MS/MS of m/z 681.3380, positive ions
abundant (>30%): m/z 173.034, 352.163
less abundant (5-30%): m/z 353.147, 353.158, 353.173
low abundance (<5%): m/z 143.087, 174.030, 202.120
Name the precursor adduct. [2M+Na]+. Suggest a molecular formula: C18H23N3O3. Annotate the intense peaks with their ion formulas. 352.163 C18H23N3NaO3+; 173.034 C9H5N2O2+. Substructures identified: methoxy; urea; benzene ring; pyridine. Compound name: 3-{2-[(4-methoxyphenyl)methyl]propyl}-1-(1-methyl-2-oxo-1,2-dihydropyridin-3-yl)urea. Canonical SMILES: COc1ccc(CC(C)CNC(=O)Nc2cccn(C)c2=O)cc1. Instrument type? Bruker timsTOF Pro 2. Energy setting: 40 eV. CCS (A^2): 250.9.
